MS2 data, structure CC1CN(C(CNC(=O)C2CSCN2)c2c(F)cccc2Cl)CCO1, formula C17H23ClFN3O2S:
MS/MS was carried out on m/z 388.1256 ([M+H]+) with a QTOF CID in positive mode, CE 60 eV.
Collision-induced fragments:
abundant (above 30% of base peak): 88.0224 [C3H6NS+], 136.0565 [C8H7FN+], 137.0641, 172.0333. less abundant (5-30%): 109.0457 [C7H6F+], 117.0579, 143.0065 [C7H5ClF+], 148.0563 [C9H7FN+], 155.0060 [C8H5ClF+], 157.0218 [C8H7ClF+], 184.0329 [C9H8ClFN+]. low abundance (below 5%): 102.0922 [C5H12NO+], 116.0500, 125.0156 [C7H6Cl+], 152.0273, 161.0643.
CCS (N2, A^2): 184.6
